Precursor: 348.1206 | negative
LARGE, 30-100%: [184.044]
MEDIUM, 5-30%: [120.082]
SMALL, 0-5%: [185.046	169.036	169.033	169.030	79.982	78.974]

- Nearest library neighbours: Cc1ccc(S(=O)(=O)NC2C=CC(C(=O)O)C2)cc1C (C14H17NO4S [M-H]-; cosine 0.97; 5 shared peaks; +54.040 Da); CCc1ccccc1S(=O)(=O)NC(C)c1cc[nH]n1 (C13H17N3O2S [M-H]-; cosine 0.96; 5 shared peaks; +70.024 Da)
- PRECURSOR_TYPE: [M-H]-
- Predicted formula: C14H21F2N3O3S
- Determine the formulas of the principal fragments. 184.044 C8H10NO2S-
- Sum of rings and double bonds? 5
- Structure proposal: Cc1ccc(C)c(S(=O)(=O)NCCNC(=O)N(C)CC(F)F)c1
- Compound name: 3-(2,2-difluoroethyl)-1-[2-(2,5-dimethylbenzenesulfonamido)ethyl]-3-methylurea
- Instrument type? Bruker timsTOF Pro 2
- Energy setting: 40 eV
- Collision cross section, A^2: 180.7
